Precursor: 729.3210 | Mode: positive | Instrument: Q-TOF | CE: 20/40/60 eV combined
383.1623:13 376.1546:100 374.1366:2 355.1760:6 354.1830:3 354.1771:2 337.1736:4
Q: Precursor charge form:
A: [2M+Na]+
Q: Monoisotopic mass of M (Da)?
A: 353.1652
Q: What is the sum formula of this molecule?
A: C19H20FN5O
Q: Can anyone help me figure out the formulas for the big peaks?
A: 376.1546 C19H20FN5NaO+
